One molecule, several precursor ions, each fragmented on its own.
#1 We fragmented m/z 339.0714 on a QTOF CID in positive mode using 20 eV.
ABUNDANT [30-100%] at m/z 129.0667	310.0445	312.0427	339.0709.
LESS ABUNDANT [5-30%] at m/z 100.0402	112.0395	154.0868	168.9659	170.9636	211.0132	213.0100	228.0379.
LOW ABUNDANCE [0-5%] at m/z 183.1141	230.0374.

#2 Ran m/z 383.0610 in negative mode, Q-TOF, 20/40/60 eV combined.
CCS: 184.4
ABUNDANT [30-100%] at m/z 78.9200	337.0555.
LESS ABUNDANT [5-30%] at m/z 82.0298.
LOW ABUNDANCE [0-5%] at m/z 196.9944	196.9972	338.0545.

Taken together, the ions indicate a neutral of 338.0641 from 339.0714 as [M+H]+, 338.0628 from 383.0610 as [M+HCOO]-.
Question: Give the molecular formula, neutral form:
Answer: C15H19BrN2O2
Question: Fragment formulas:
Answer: from the [M+H]+ precursor, 310.0445 C14H17BrNO2+; 154.0868 C8H12NO2+; 129.0667 C5H9N2O2+; 112.0395 C5H6NO2+; 100.0402 C4H6NO2+
Question: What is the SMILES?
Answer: CC(C)(CNC(=O)C1CNC(=O)C1)c1cccc(Br)c1
Question: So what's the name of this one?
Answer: N-[2-(3-bromophenyl)-2-methylpropyl]-5-oxopyrrolidine-3-carboxamide
